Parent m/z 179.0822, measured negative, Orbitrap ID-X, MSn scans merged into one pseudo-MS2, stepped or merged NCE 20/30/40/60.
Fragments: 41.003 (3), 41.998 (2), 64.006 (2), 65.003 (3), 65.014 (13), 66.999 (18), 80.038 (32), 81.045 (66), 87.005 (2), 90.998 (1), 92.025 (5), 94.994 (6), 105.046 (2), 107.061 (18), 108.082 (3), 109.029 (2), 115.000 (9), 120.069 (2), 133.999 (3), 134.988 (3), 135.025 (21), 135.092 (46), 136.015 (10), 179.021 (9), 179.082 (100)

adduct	[M-H]-
neutral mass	180.0899
candidate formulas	C9H12N2O2 (-2.2 ppm), C4H13ClN6 (+2.5 ppm)
formula	C9H12N2O2
fragments	135.092 C8H11N2-; 107.061 C6H7N2-; 81.045 C4H5N2-; 80.038 C4H4N2-; 65.014 C3HN2-
neutral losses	CO2 (carbon dioxide) to 135.092
smiles	O=C(O)CC1CCn2cncc2C1
